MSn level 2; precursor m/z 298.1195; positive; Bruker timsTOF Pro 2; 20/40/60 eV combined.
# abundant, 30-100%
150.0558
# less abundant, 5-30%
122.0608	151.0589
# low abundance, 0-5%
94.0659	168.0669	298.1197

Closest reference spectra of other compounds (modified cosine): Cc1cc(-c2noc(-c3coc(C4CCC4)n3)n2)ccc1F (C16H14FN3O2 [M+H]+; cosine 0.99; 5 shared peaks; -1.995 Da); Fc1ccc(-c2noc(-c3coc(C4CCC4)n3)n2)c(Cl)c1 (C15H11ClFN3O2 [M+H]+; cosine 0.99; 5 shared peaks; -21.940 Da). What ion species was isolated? [M+H]+. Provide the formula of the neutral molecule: C16H15N3O3. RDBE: 11. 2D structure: COc1cccc(-c2noc(-c3coc(C4CCC4)n3)n2)c1. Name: 5-(2-cyclobutyl-1,3-oxazol-4-yl)-3-(3-methoxyphenyl)-1,2,4-oxadiazole.
